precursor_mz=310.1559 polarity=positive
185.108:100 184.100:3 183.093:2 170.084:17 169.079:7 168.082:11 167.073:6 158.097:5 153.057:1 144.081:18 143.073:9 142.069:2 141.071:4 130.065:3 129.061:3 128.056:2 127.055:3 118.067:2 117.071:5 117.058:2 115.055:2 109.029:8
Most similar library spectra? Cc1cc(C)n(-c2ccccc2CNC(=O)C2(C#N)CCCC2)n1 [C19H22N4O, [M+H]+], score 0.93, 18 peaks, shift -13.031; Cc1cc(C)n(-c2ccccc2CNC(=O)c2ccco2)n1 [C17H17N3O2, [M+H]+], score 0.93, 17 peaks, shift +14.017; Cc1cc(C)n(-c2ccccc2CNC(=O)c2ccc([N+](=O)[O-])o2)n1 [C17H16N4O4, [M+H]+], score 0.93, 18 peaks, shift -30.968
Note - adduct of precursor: [M+H]+
Anyone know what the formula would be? C18H19N3O2
Propose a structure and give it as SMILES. Cc1cc(C)n(-c2ccccc2CNC(=O)c2occc2C)n1
Which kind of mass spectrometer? Bruker timsTOF Pro 2
Energy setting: 40 eV
Collision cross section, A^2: 171.8
